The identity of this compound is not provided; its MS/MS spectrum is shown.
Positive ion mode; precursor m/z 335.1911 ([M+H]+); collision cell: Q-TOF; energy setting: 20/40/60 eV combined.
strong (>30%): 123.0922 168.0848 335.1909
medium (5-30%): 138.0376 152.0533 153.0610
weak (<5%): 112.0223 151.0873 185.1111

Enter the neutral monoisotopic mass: 334.1827
Deduce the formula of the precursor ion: C17H27N4OS+
Which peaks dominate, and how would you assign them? 168.0848 C9H14NS+, 153.0610 C8H11NS+, 152.0533 C8H10NS+, 151.0873 C8H11N2O+, 138.0376 C7H8NS+, 123.0922 C7H11N2+
Which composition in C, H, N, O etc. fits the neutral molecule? C17H26N4OS
Which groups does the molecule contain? amide, pyrazole, thiazole
Output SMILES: Cc1nn(C)c(C)c1CC(=O)NC(C)c1nc(C(C)(C)C)cs1
Title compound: N-[1-(4-tert-butyl-1,3-thiazol-2-yl)ethyl]-2-(1,3,5-trimethyl-1H-pyrazol-4-yl)acetamide
